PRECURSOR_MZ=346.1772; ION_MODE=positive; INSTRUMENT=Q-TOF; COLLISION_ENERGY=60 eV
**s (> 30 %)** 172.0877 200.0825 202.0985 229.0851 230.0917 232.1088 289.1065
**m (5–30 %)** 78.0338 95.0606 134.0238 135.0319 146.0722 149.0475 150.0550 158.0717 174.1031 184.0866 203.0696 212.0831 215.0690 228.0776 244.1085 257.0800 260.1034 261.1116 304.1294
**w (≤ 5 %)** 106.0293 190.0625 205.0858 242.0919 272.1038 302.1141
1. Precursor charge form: [M+H]+
2. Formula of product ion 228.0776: C12H10N3O2+
3. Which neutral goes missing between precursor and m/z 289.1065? C4H9
4. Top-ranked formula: C18H23N3O4
5. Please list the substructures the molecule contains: ester; methoxy; benzene ring
6. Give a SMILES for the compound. c1(-c2ccc(OC(C)C)c(OC)c2)nnc2n1CC(C(=O)OC)CC2
